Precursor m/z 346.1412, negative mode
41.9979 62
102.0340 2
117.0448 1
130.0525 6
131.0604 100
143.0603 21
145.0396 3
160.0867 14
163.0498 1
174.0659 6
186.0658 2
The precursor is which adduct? [M-H]-
Which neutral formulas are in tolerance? C18H17N7O (-2.8 ppm), C13H25F3NO4P (+3.3 ppm), C15H26FN3OS2 (-4.8 ppm); 31 CHNOPSFCl formulas within 5 ppm
State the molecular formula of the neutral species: C18H17N7O
Precursor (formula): C18H16N7O-
Major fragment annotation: 160.0867 C9H10N3-; 143.0603 C9H7N2-; 131.0604 C8H7N2-; 130.0525 C8H6N2-; 41.9979 CNO-
Q: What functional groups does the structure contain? amide; benzene ring; imidazole
Enter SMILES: c1ccccc1C(C(=O)NCCc1nc2ccccc2[nH]1)n1cnnn1
Instrument: Orbitrap ID-X
CE: NCE 60
